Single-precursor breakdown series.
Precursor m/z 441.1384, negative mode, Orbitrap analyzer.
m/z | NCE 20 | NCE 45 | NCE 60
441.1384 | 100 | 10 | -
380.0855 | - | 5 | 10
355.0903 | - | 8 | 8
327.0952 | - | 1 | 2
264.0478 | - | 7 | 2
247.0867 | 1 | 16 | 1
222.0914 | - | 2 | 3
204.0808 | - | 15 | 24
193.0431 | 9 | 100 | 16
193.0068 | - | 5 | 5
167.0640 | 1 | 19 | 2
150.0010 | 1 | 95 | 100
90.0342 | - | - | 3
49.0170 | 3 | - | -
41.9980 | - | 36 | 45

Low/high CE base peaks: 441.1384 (C25H21N4O2S-) / 150.0010 (C7H4NOS-).
How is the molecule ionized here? [M-H]-
Molecular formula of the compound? C25H22N4O2S
Identify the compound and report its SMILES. CN1CCc2c(sc(NC(=O)c3cc(-c4ccccc4)nc4ccccc34)c2C(N)=O)C1
